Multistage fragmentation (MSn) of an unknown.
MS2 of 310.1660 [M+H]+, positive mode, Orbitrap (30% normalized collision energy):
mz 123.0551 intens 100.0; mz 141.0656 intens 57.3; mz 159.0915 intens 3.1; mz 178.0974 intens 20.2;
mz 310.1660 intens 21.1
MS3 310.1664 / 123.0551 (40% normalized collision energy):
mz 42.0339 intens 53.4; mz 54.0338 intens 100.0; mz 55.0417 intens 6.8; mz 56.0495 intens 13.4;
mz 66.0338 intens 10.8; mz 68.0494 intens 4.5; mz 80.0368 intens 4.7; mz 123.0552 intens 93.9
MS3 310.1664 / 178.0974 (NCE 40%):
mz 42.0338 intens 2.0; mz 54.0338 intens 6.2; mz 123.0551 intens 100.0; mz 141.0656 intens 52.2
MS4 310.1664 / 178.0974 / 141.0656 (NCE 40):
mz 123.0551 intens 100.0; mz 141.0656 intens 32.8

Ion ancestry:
C17H20N5O+, minus C11H13N3 gives C6H7N2O+
C17H20N5O+, minus C8H8N2 gives C9H12N3O+
- What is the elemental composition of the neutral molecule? C17H19N5O
- Deduced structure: Cc1cc(C(=O)N2CC(n3c(C)nc4ccccc43)C2)nn1C
